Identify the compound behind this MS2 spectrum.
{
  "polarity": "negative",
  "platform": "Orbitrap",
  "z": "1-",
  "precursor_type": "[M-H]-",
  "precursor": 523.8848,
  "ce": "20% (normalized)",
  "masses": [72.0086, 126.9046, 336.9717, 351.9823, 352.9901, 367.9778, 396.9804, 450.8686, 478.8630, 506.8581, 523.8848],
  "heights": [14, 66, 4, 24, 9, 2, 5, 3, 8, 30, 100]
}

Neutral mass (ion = [M-H]-): 523.8848 + 1.0073 = 524.8921 Da.
The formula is C15H13I2NO4 (-2.5 ppm, RDBE 9).
Fragment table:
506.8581 C15H9I2O4-, loss of ammonia (H3N)
352.9901 C14H12INO2-, loss of CIO2
351.9823 C14H11INO2-, loss of CHIO2
126.9046 I-, loss of C15H12INO4; iodide
72.0086 C2H2NO2-, loss of C13H10I2O2
Bond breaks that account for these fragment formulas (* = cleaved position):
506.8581 *C(Cc1ccc(Oc2ccc(O)c(I)c2)c(I)c1)C(=O)O
72.0086 *C(N)C(=O)O
Confirmed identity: 3,3'-Diiodo-L-thyronine, C15H13I2NO4, NC(Cc1ccc(Oc2ccc(O)c(I)c2)c(I)c1)C(=O)O
Which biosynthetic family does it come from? Amino acids and Peptides / Small peptides
Reported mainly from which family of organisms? Hominidae
